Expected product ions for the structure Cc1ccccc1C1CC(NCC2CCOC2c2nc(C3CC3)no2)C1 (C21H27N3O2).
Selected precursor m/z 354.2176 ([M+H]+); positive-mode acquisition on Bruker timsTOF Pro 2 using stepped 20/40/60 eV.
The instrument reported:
91.0548:124[C7H7+] 95.0608:71[C5H7N2+] 105.0703:423[C8H9+] 115.0546:146[C9H7+] 117.0702:241[C9H9+] 128.0634:106[C10H8+] 129.0702:154[C10H9+] 130.0779:354[C10H10+] 143.0857:78[C11H11+] 145.1014:799[C11H13+] 193.0976:60[C10H13N2O2+] 354.2186:999[C21H28N3O2+]
Collision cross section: 186.1
